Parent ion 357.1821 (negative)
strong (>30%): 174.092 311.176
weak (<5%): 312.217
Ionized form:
[M+HCOO]-
Monoisotopic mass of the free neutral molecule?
312.1838
Candidate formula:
C19H24N2O2
Rings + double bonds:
9
Top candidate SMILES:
CCc1noc(CC)c1CNC(=O)C1CCc2ccccc2C1
Instrument:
Bruker timsTOF Pro 2
Energy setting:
20/40/60 eV combined
CCS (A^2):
190.9
